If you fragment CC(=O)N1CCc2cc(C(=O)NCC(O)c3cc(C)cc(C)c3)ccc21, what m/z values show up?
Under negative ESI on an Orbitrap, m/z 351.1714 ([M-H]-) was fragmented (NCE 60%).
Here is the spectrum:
{41.998, 291}, {84.008, 138}, {118.066, 155}, {146.061, 102}, {160.076, 1000}, {173.071, 163}, {215.082, 117}
